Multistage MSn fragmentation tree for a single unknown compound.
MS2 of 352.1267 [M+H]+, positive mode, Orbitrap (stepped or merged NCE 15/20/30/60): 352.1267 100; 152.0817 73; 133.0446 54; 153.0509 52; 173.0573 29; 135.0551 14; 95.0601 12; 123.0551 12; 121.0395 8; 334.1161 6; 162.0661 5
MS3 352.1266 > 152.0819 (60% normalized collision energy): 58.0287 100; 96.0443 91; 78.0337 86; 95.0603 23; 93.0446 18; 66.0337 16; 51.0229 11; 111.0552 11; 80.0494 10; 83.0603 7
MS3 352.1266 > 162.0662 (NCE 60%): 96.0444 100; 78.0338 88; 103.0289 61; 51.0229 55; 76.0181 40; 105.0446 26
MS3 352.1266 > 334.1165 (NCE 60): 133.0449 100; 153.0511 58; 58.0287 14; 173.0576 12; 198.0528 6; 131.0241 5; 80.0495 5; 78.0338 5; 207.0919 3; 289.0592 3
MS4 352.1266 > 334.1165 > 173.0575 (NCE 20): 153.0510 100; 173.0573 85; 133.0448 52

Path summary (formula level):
C17H17F3N3O2+ -(C10H7F3O)-> C7H10N3O+
C17H17F3N3O2+ -(C9H9F3O)-> C8H8N3O+
C17H17F3N3O2+ -(H2O)-> C17H15F3N3O+ -(C8H7N3O)-> C9H8F3+
1. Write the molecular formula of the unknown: C17H16F3N3O2
2. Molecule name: N-methyl-6-{2-[4-(trifluoromethyl)phenyl]propanamido}pyridine-3-carboxamide
3. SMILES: CNC(=O)c1ccc(NC(=O)C(C)c2ccc(C(F)(F)F)cc2)nc1
